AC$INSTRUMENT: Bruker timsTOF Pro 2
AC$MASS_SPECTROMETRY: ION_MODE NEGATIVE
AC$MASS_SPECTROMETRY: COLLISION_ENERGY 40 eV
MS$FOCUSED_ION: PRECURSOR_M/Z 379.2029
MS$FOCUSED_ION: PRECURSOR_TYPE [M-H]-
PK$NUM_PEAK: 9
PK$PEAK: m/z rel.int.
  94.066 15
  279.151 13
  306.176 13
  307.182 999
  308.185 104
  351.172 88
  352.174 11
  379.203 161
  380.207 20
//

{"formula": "C23H28N2O3", "rdbe": "11", "groups": "ester; amide; benzene ring; piperidine; pyrrolidine", "smiles": "CCOC(=O)c1[nH]c(C)c(C(=O)N2C3CCC2CC(c2ccccc2)C3)c1C"}
